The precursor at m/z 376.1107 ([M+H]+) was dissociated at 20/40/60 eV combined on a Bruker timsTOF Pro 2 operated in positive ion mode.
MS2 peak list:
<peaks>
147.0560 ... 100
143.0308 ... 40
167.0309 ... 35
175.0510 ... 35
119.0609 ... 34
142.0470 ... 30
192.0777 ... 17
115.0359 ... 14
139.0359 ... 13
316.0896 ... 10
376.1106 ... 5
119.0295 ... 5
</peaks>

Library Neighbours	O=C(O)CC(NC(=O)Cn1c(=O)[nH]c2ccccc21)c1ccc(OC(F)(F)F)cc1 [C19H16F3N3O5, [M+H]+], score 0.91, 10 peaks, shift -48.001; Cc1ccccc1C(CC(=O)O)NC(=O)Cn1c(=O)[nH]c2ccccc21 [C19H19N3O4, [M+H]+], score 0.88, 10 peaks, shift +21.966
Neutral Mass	375.1031
Candidate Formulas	C18H15F2N3O4 (+1.0 ppm), C11H23FN3O6PS (+1.3 ppm), C13H24ClFNO6P (+5.4 ppm), C9H14F5N9S (+5.7 ppm); 123 CHNOPSFCl formulas within 10 ppm
Formula	C18H15F2N3O4
Smiles	O=C(O)CC(NC(=O)Cn1c(=O)[nH]c2ccccc21)c1ccc(F)cc1F
